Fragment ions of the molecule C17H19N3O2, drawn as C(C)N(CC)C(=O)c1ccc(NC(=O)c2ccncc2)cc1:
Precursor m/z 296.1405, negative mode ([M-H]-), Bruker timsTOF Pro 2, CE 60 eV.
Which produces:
tall, over 30% at m/z 78.0358.
medium, 5 to 30% at m/z 118.0307 / 196.0630.
short, up to 5% at m/z 186.0373.
